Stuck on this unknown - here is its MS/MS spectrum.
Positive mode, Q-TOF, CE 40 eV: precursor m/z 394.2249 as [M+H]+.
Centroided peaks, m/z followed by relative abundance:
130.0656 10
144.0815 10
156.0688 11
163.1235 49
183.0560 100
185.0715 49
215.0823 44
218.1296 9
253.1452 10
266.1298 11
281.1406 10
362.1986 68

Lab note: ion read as [M+H]+, so M = 394.2249 - 1.0073 = 393.2176 Da.
10 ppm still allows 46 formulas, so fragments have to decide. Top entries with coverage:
C19H36FNO2S2 +1.2 ppm, 69%
C22H27N5O2 +2.9 ppm, 100%
C14H32ClN9S -3.5 ppm, 66%
C19H31ClF3N3 +4.5 ppm, 66%
C17H28ClN9 +5.1 ppm, 77%
With C22H27N5O2, the peak at m/z 362.1986 becomes C21H24N5O+; with C17H28ClN9 it stays unassigned.
Preferred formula C22H27N5O2 -- +2.9 ppm, RDBE 12, strongest fragment support.
So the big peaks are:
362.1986 C21H24N5O+, loss of methanol (CH4O)
266.1298 C16H16N3O+, loss of C6H12N2O
215.0823 C12H11N2O2+, loss of C10H17N3
185.0715 C11H9N2O+, loss of C11H19N3O
183.0560 C11H7N2O+, loss of C11H21N3O
163.1235 C10H15N2+, loss of C12H13N3O2
156.0688 C10H8N2+, loss of C12H20N3O2
For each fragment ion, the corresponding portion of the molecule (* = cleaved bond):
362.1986 *Cc1c(C(=O)N2CCC(Cc3nccn3C)CC2)cnn1-c1ccccc1
215.0823 *C(=O)c1cnn(-c2ccccc2)c1COC
185.0715 *c1cnn(-c2ccccc2)c1COC
183.0560 *Cc1c(C(*)=O)cnn1-c1ccccc1
It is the C22H27N5O2 compound drawn as COCc1c(C(=O)N2CCC(Cc3nccn3C)CC2)cnn1-c1ccccc1.
